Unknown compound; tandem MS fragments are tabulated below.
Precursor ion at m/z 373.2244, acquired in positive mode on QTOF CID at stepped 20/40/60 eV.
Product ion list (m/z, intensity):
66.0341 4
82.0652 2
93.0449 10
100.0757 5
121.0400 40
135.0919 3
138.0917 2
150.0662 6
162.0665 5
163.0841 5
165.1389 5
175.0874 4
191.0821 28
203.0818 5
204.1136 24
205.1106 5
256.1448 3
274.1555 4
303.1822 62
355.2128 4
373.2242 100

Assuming [M+H]+, what neutral mass results? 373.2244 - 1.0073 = 372.2171 Da.
We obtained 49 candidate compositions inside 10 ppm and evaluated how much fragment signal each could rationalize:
C13H28N10OS +0.8 ppm, 91%
C20H28N4O3 +2.6 ppm, 98%
C15H29ClN8O +4.9 ppm, 81%
C14H29N8O2P +5.4 ppm, 95%
C13H25FN10O2 +6.8 ppm, 95%
Highest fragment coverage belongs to C20H28N4O3, which deviates by +2.6 ppm and has RDBE 9.
MS2 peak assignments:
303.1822 C16H23N4O2+, loss of C4H6O
204.1136 C11H14N3O+, loss of C9H15NO2
191.0821 C10H11N2O2+, loss of C10H18N2O
121.0400 C6H5N2O+, loss of C14H24N2O2
93.0449 C5H5N2+, loss of C15H24N2O3
Substructures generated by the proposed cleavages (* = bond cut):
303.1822 *Nc1cc(C(=O)N2CCC(N3CCCCC3=O)CC2)ccn1
204.1136 *Nc1cc(C(=O)N2CCC(*)CC2)ccn1
191.0821 *C(=O)c1ccnc(NC(=O)C(C)C)c1
93.0449 *Nc1cc(*)ccn1
Identified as 2-methyl-N-(4-{2-oxo-[1,4'-bipiperidine]-1'-carbonyl}pyridin-2-yl)propanamide (C20H28N4O3); SMILES: CC(C)C(=O)Nc1cc(C(=O)N2CCC(N3CCCCC3=O)CC2)ccn1
